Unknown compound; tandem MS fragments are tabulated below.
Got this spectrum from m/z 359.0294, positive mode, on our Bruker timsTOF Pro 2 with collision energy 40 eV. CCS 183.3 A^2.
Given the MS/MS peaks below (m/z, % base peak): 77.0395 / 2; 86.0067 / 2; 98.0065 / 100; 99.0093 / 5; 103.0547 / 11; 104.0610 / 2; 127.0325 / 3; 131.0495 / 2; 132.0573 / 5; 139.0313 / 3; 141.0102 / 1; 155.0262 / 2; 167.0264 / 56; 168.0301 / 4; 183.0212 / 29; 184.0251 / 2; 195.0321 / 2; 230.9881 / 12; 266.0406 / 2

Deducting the [M+H]+ adduct from the precursor gives 359.0294 - 1.0073 = 358.0221 Da.
Elemental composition C14H15ClN2O3S2 (+2.4 ppm, RDBE 8), picked from 172 formulas within 10 ppm.
Fragment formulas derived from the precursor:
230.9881 C9H8ClO3S+, loss of C5H8N2S
167.0264 C9H8ClO+, loss of C5H8N2O2S2
127.0325 C5H7N2S+, loss of C9H9ClO3S
103.0547 C8H7+, loss of C6H9ClN2O3S2
98.0065 C4H4NS+, loss of C10H12ClNO3S
Formula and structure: C14H15ClN2O3S2; O=S(=O)(c1cc(Cl)c2c(c1)CC(C)O2)N(C)Cc1nccs1
